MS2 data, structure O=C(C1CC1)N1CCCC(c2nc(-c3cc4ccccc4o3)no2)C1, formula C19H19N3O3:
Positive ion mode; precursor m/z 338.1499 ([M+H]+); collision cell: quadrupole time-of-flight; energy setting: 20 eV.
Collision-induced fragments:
{84.0813,162[C5H10N+] 112.0764,279[C6H10NO+] 152.1078,581[C9H14NO+] 180.1023,1000 270.1242,219[C15H16N3O2+] 338.1507,361[C19H20N3O3+]}
